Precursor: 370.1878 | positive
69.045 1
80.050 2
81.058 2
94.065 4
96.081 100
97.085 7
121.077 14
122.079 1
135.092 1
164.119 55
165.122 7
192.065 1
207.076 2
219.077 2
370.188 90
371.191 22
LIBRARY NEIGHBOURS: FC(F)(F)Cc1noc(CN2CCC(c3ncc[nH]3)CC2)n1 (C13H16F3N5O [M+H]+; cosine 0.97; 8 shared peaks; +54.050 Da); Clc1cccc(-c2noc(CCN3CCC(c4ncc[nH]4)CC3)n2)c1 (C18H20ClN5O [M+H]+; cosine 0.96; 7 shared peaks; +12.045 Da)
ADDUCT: [M+H]+
NEUTRAL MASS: 369.1801
CANDIDATE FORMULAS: C19H23N5O3 (+1.2 ppm), C11H24F5N5O3 (+1.6 ppm), C13H25F2N5O5 (-5.0 ppm), C17H30F3NS2 (+9.1 ppm), C24H23N3O (-9.7 ppm); 52 CHNOPSFCl formulas within 10 ppm
FORMULA: C19H23N5O3
GROUPS: methoxy, tertiary amine, benzene ring, piperidine, imidazole, pyrimidine
NAME: 2-{[4-(1H-imidazol-2-yl)piperidin-1-yl]methyl}-6,7-dimethoxy-3,4-dihydroquinazolin-4-one
SMILES: COc1cc2nc(CN3CCC(c4ncc[nH]4)CC3)[nH]c(=O)c2cc1OC
INSTRUMENT: Bruker timsTOF Pro 2
COLLISION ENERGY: 20/40/60 eV combined
CCS: 190.4
